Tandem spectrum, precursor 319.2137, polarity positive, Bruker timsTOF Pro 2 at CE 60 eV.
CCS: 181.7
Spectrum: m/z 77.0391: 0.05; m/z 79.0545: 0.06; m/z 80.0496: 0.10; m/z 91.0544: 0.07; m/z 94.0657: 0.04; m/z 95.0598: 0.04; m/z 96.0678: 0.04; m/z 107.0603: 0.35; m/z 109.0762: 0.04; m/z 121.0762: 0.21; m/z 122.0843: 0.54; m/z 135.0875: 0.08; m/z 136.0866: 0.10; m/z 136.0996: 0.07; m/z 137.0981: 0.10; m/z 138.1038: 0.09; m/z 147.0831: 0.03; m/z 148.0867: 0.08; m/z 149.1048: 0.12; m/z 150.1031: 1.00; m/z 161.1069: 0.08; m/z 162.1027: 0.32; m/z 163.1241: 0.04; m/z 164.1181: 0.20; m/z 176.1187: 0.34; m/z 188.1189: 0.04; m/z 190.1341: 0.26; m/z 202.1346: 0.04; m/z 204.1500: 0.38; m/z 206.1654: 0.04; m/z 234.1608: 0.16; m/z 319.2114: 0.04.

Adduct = [M+H]+
Neutral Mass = 318.2056
Precursor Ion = C17H27N4O2+
Fragments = 204.1500 C12H18N3+; 176.1187 C10H14N3+; 150.1031 C8H12N3+; 122.0843 C7H10N2+; 107.0603 C6H7N2+
Formula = C17H26N4O2
Name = (2R,3S)-2-[1-(6-ethyl-2-methylpyrimidin-4-yl)piperidin-4-yl]oxolane-3-carboxamide
Smiles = CCc1cc(N2CCC(C3OCCC3C(N)=O)CC2)nc(C)n1
